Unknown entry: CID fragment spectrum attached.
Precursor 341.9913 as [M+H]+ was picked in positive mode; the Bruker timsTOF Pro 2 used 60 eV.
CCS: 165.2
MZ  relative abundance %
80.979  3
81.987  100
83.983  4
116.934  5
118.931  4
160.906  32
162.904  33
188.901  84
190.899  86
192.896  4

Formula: C12H12BrN3O2S
Groups: amide; pyrrolidine; thiophene; aryl bromide
Smiles: Cc1nc(C2CCCN2C(=O)c2csc(Br)c2)no1
Name: 3-[1-(5-bromothiophene-3-carbonyl)pyrrolidin-2-yl]-5-methyl-1,2,4-oxadiazole
